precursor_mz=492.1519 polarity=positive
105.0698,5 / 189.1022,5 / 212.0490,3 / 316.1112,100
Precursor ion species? [M+H]+
Predicted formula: C25H25N5O2S2
What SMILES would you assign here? CCC(Sc1nc(=O)cc(N)n1CCc1ccccc1)C(=O)Nc1nc(-c2ccccc2)cs1
Instrument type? Orbitrap ID-X
CE: NCE 20%
